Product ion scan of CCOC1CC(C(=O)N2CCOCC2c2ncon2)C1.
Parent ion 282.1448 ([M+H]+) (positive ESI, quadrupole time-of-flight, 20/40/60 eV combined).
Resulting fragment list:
major, >30%: m/z 236.103, 156.077, 99.044, 86.060, 282.145, 127.076
moderate, 5-30%: m/z 84.044, 81.033, 182.056, 191.083, 70.029, 68.049, 85.065, 166.087, 78.034
minor, <5%: m/z 71.049
